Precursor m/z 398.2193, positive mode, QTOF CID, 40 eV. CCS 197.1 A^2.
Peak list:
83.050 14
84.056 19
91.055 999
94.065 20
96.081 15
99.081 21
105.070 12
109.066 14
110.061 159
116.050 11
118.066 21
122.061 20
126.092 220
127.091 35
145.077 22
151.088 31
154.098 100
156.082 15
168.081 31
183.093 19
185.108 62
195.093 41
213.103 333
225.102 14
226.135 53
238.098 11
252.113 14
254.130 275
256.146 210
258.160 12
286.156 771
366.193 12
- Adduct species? [M+H]+
- Which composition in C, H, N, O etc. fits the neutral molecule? C21H27N5O3
- Structure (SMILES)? CCCc1nc(CN2CCC(OC)(c3nc(Cc4ccccc4)no3)CC2)no1
